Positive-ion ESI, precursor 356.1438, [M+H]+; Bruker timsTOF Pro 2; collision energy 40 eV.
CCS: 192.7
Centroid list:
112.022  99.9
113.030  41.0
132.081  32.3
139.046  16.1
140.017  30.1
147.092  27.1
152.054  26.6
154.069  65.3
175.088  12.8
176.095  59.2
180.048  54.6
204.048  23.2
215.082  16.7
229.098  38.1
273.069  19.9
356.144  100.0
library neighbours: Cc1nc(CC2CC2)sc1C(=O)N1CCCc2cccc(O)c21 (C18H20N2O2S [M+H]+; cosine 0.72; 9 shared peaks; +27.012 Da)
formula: C19H21N3O2S
precursor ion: C19H22N3O2S+
fragments: 180.048 C9H10NOS+; 176.095 C10H12N2O+; 154.069 C8H12NS+; 113.030 C5H7NS+; 112.022 C5H6NS+
smiles: Cc1nc(CC2CC2)sc1C(=O)Nc1ccc2c(c1)CCCC(=O)N2
